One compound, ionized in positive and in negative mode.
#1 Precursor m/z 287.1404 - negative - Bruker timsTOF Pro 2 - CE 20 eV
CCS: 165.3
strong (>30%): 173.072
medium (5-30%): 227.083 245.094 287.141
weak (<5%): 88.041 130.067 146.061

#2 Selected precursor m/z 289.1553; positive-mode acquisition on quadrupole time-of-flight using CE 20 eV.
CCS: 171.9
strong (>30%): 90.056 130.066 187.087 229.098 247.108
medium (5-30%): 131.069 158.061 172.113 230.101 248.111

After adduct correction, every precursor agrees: 288.1477 from 287.1404 as [M-H]-, 288.1480 from 289.1553 as [M+H]+.
1. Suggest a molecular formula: C16H20N2O3
2. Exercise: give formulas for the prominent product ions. from the [M-H]- precursor, 245.094 C13H13N2O3-; 227.083 C13H11N2O2-; 173.072 C10H9N2O-; 130.067 C9H8N-
3. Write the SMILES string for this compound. CC(C)OC(=O)CCNC(=O)Cc1c[nH]c2ccccc12
